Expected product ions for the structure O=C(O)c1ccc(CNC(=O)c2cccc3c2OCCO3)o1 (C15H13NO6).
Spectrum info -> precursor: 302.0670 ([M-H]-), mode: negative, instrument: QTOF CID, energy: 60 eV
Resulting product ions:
mz 91.0179 | abundance 0.12; mz 96.0448 | abundance 0.13; mz 108.0210 | abundance 0.41; mz 109.0290 | abundance 1.00;
mz 134.0247 | abundance 0.17; mz 135.0455 | abundance 0.07; mz 152.0351 | abundance 0.11; mz 157.0535 | abundance 0.11;
mz 184.0402 | abundance 0.44; mz 185.0478 | abundance 0.36; mz 212.0360 | abundance 0.09; mz 213.0433 | abundance 0.15
Collision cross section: 190.5
